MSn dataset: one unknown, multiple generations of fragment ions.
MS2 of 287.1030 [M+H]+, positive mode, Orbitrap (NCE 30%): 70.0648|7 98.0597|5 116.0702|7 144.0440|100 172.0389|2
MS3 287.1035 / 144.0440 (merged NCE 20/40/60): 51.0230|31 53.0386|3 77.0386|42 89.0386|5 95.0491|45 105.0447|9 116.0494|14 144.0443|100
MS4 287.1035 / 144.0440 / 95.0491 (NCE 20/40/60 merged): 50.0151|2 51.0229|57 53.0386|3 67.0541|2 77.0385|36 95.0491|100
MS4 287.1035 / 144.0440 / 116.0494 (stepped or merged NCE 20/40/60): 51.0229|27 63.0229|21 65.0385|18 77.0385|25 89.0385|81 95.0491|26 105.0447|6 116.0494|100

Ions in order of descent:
C15H15N2O4+, minus C6H9NO3 gives C9H6NO+, minus CO gives C8H6N+
1. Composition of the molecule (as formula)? C15H14N2O4
2. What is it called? 1-(3-phenyl-1,2-oxazole-5-carbonyl)pyrrolidine-3-carboxylic acid
3. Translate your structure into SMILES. C(=O)(c1cc(-c2ccccc2)no1)N1CCC(C(=O)O)C1
